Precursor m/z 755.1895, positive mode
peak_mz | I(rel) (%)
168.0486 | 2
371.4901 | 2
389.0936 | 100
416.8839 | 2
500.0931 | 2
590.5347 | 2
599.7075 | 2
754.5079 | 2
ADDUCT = [2M+Na]+
NEUTRAL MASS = 366.1014
FORMULA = C17H20Cl2N4O
INSTRUMENT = Bruker timsTOF Pro 2
COLLISION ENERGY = 40 eV
CCS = 265.1
